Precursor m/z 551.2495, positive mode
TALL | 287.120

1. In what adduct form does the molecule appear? [2M+Na]+
2. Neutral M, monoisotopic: 264.1296
3. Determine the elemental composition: C14H20N2OS
4. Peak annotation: 287.120 C14H20N2NaOS+
5. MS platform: Bruker timsTOF Pro 2
6. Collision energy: 20/40/60 eV combined
7. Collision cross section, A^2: 231.8
